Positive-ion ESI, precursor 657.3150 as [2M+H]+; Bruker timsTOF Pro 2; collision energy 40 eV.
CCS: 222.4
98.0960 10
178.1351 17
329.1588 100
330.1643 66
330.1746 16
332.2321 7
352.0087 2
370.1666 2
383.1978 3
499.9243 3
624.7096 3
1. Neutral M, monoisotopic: 328.1535
2. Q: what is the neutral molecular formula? C17H20N4O3
3. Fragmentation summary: 329.1588 C17H21N4O3+; 178.1351 C10H16N3+
4. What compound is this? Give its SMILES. COc1cc(=O)[nH]cc1C(=O)N1CCN(c2cnccc2C)CC1
